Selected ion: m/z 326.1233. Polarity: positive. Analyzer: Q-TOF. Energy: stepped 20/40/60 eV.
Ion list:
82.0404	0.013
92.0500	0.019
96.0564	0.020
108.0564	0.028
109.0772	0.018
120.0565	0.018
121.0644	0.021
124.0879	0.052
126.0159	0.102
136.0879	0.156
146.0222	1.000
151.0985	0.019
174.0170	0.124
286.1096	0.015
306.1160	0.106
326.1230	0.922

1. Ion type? [M+H]+
2. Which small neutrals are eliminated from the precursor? FH (hydrogen fluoride) to 306.1160
3. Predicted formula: C14H14F3N5O
4. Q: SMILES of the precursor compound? O=C(c1ncccc1C(F)(F)F)N1CCCC(c2nnc[nH]2)C1
